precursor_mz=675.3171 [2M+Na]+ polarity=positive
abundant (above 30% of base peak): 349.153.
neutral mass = 326.1630
formula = C19H22N2O3
instrument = Bruker timsTOF Pro 2
collision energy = 20 eV
ccs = 252.5
